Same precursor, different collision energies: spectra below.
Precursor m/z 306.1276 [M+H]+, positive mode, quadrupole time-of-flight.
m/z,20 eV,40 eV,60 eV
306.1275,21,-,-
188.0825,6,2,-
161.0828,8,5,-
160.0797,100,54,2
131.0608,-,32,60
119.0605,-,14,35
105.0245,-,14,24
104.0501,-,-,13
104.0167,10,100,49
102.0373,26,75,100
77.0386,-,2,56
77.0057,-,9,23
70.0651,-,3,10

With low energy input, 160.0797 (C7H14NOS+) is the prominent product ion; with high energy input, 102.0373 (C4H8NS+) is.
1. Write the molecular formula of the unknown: C15H19N3O2S
2. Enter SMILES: c1(-c2noc(CN3CCS(=O)CC3(C)C)n2)ccccc1
